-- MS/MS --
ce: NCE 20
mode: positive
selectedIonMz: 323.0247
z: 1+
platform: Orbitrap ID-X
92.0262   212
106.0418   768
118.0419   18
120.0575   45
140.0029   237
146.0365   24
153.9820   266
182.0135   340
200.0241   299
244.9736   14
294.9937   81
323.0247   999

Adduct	[M+H]+
Formula	C9H18Cl3N2O2P
Name	Trofosfamide
Smiles	O=P1(N(CCCl)CCCl)OCCCN1CCCl
